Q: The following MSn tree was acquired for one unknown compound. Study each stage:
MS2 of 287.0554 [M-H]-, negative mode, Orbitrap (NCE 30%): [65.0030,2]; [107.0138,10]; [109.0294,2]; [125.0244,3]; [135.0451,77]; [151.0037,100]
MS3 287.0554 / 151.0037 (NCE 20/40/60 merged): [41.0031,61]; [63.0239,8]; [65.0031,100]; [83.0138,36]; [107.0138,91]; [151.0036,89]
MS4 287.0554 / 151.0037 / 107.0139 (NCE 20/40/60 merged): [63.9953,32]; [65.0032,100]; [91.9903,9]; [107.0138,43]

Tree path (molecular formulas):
C15H11O6-, minus C8H8O2 gives C7H3O4-, minus CO2 gives C6H3O2-
1. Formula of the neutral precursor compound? C15H12O6
2. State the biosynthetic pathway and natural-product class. Shikimates and Phenylpropanoids; Flavonoids; Flavanones
3. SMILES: O=C1CC(c2ccc(O)c(O)c2)Oc2cc(O)cc(O)c21
4. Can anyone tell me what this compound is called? Eriodictyol
5. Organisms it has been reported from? Vicia faba, Arachis hypogaea and 80 more
